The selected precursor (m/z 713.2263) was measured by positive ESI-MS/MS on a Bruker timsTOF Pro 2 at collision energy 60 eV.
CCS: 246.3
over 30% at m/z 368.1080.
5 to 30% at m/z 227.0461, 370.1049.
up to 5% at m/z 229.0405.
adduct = [2M+Na]+
formula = C14H23N3O3S2
smiles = CC(c1cccs1)N(C)C(=O)NC1CCN(S(C)(=O)=O)CC1
name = 1-(1-methanesulfonylpiperidin-4-yl)-3-methyl-3-[1-(thiophen-2-yl)ethyl]urea
